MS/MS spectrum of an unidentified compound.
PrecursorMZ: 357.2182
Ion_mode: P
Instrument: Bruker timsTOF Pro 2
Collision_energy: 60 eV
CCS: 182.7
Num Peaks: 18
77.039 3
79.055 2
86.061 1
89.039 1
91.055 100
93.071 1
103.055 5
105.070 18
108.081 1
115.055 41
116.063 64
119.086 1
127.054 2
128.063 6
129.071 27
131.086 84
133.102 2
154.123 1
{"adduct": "[M+H]+", "formula": "C21H28N2O3", "smiles": "Cc1cccc(C2(C(=O)N3CCC(C4CCC(C(N)=O)O4)CC3)CC2)c1", "name": "(2R,5S)-5-{1-[1-(3-methylphenyl)cyclopropanecarbonyl]piperidin-4-yl}oxolane-2-carboxamide"}
